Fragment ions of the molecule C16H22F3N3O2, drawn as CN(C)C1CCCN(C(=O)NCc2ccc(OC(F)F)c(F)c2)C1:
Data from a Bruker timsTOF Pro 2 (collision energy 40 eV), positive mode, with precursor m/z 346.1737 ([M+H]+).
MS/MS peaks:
high, > 30 %: 84.0819 [C5H10N+]
mid, 5–30 %: 125.0406 127.1238 [C7H15N2+] 155.1191 [C8H15N2O+] 175.0375 [C8H6F3O+] 301.1175 [C14H16F3N2O2+]
low, ≤ 5 %: 110.0607 112.0763 [C6H10NO+]
CCS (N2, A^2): 170.3
